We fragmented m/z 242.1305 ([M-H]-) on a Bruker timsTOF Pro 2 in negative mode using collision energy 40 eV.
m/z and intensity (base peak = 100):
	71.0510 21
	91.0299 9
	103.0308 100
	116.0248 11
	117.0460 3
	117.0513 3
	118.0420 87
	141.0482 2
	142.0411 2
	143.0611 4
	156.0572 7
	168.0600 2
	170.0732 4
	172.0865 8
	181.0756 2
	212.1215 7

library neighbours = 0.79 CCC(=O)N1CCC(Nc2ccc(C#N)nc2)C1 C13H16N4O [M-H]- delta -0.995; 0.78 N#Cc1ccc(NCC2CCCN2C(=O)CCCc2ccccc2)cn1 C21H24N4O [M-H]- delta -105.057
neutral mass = 243.1372
formula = C14H17N3O
fragments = 118.0420 C6H4N3-, 116.0248 C6H2N3-, 103.0308 C6H3N2-, 91.0299 C5H3N2-, 71.0510 C4H7O-
rdbe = 8
groups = nitrile, pyridine
smiles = CC1(C)C(Nc2ccc(C#N)nc2)C2CCOC21
